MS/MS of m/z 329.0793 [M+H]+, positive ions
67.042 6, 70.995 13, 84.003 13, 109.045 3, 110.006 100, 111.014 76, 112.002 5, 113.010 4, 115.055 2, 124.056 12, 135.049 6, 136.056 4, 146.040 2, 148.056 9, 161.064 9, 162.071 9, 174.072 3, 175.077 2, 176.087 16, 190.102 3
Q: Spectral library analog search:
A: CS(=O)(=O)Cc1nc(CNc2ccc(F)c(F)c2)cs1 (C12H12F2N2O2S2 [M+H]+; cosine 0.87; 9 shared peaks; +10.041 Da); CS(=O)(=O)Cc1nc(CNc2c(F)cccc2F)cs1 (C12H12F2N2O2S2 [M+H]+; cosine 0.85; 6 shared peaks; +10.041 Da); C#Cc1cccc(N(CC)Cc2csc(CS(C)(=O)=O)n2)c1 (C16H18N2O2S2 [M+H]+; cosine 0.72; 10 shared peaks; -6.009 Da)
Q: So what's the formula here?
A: C14H17FN2O2S2
Q: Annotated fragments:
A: 136.056 C8H7FN+; 124.056 C7H7FN+; 111.014 C5H5NS+; 110.006 C5H4NS+
Q: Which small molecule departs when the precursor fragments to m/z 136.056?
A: C6H11NO2S2
Q: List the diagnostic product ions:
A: 109.045 = fluorobenzyl
Q: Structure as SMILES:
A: CCN(Cc1csc(CS(C)(=O)=O)n1)c1cccc(F)c1
Q: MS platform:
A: Bruker timsTOF Pro 2
Q: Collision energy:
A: 60 eV
Q: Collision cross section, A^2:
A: 167.3
